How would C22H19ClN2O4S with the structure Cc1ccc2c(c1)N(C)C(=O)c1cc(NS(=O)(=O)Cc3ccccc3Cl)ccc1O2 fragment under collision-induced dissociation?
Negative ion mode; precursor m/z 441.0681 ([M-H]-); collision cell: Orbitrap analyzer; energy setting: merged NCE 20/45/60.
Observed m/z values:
**abundant, 30-100%** 211.0869 [C13H11N2O-], 252.0895 [C15H12N2O2-], 441.0685 [C22H18ClN2O4S-]
**less abundant, 5-30%** 225.0786, 226.0740, 316.0516
**low abundance, 0-5%** 79.9566, 210.0552, 210.0788, 224.0948, 237.0660 [C14H9N2O2-], 251.0817 [C15H11N2O2-]
